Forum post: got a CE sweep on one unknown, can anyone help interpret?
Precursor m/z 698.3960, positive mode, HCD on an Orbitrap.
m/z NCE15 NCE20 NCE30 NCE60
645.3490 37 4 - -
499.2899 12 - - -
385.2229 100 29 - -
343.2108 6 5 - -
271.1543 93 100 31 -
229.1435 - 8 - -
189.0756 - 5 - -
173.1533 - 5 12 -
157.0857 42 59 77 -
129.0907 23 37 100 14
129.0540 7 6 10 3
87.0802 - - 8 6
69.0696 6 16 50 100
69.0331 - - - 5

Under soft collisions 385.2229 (C20H33O7+) leads; under hard collisions 69.0696 (C5H9+) leads.
- Adduct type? [M+NH4]+
- Can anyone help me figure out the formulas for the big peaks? 645.3490 C32H53O13+, 499.2899 C26H43O9+, 385.2229 C20H33O7+, 271.1543 C14H23O5+, 173.1533 C10H21O2+, 157.0857 C8H13O3+, 129.0907 C7H13O2+, 129.0540 C6H9O3+
- Give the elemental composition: C32H56O15
- Predicted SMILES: CCC(C)C(OC(C)=O)C(=O)OC(C(=O)OC(C(=O)OC(C(=O)OCC(O)C(O)C(O)C(O)CO)C(C)CC)C(C)CC)C(C)CC
